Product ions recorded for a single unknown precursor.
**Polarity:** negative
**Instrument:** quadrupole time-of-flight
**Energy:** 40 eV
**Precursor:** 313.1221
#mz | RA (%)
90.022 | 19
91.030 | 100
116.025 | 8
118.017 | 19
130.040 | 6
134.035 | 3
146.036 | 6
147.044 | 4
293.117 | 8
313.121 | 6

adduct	[M-H]-
formula	C15H15FN6O
name	5-cyano-N-{[(2S,4S)-4-fluoro-1-(pyridazin-3-yl)pyrrolidin-2-yl]methyl}-1H-pyrrole-3-carboxamide
smiles	N#Cc1cc(C(=O)NCC2CC(F)CN2c2cccnn2)c[nH]1
